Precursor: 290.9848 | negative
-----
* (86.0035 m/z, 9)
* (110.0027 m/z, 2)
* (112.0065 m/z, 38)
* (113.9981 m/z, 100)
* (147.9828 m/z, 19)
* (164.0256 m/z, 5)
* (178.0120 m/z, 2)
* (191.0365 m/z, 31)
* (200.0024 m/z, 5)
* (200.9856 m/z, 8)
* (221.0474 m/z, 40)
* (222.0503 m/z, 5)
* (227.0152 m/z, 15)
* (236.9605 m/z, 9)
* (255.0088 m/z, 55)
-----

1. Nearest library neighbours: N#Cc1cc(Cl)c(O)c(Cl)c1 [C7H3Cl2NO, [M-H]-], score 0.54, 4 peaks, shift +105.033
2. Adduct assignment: [M-H]-
3. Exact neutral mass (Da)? 291.9919
4. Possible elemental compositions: C12H6Cl2N4O (+0.7 ppm), C7H11ClF2N2O2S2 (+0.8 ppm), C12H2F2N2O5 (-3.8 ppm), C13F4N2O2 (+8.5 ppm); 67 CHNOPSFCl formulas within 10 ppm
5. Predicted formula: C12H6Cl2N4O
6. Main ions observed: 255.0088 C12H4ClN4O-, 227.0152 C11H4ClN4-, 221.0474 C12H5N4O-, 191.0365 C11H3N4-, 147.9828 C7HClN2-
7. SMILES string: n1ccc(-c2nc3cc(Cl)c(Cl)cc3c(=O)[nH]2)nc1
8. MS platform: Bruker timsTOF Pro 2
9. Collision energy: 60 eV
10. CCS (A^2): 169.0
